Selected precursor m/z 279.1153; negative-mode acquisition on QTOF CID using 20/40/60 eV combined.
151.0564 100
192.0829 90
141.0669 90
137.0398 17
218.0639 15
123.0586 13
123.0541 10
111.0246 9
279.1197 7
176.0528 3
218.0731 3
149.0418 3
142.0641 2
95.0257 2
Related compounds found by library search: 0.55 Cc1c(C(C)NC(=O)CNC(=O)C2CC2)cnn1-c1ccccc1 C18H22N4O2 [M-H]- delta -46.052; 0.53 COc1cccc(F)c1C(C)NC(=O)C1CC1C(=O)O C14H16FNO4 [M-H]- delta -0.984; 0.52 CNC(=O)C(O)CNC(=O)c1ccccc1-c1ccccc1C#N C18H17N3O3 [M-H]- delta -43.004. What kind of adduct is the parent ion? [M-H]-. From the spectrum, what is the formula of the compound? C14H17FN2O3. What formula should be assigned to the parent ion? C14H16FN2O3-. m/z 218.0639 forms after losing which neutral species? C2H7NO. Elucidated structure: Cc1c(C(C)NC(=O)NCCO)oc2ccc(F)cc12.
